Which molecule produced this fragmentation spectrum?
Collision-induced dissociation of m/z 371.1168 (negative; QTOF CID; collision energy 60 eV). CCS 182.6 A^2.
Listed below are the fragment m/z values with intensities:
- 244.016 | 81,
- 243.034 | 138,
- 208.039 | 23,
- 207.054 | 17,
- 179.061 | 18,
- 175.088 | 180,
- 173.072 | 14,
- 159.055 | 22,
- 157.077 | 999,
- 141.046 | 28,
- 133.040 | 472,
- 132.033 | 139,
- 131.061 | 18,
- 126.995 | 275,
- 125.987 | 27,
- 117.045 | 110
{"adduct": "[M-H]-", "neutral_mass": "372.1241", "precursor_ion": "C20H20ClN2O3-", "fragments": "244.016 C13H7ClNO2-; 243.034 C13H8ClN2O-; 175.088 C10H11N2O-; 157.077 C10H9N2-; 133.040 C7H5N2O-; 132.033 C7H4N2O-; 126.995 C6H4ClO-; 117.045 C7H5N2-", "formula": "C20H21ClN2O3", "rdbe": "11", "groups": "amide; lactam; benzene ring; aryl chloride", "smiles": "CC(C)Oc1ccc(Cl)cc1C(=O)N1CC(C)C(=O)Nc2ccccc21"}
